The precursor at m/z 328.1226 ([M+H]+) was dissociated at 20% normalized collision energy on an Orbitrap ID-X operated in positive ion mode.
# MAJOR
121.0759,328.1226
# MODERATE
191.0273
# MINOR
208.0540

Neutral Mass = 327.1154
Formula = C16H17N5OS
Fragments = 208.0540 C9H10N3OS+; 191.0273 C9H7N2OS+; 121.0759 C7H9N2+
Smiles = Cc1nc(-n2cccc2)sc1C(=O)NC1CCn2nccc2C1
